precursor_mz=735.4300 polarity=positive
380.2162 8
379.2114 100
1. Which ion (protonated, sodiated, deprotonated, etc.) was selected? [2M+Na]+
2. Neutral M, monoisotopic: 356.2212
3. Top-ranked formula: C20H28N4O2
4. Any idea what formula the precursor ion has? C40H56N8NaO4+
5. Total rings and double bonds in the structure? 9
6. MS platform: Bruker timsTOF Pro 2
7. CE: 40 eV
8. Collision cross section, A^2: 275.2
